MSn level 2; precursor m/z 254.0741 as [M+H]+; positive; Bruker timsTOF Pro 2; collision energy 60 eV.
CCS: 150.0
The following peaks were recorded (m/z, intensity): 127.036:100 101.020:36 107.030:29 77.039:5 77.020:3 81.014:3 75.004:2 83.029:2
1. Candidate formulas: C11H9F2N3O2 (+2.1 ppm), C8H10F3N3O3 (-2.4 ppm), C6H10ClF2N7 (+5.5 ppm), C14H8FN3O (+6.7 ppm); 17 CHNOPSFCl formulas within 10 ppm
2. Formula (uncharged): C11H9F2N3O2
3. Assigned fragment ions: 127.036 C7H5F2+, 107.030 C7H4F+
4. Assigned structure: Cc1c(C(=O)O)nnn1Cc1ccc(F)cc1F
5. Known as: 1-[(2,4-difluorophenyl)methyl]-5-methyl-1H-1,2,3-triazole-4-carboxylic acid
